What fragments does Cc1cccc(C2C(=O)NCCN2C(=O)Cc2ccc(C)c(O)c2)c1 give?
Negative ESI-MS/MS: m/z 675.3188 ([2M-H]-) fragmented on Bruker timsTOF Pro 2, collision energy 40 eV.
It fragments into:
147.0448:21 189.1033:4 337.1560:100
CCS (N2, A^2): 252.3
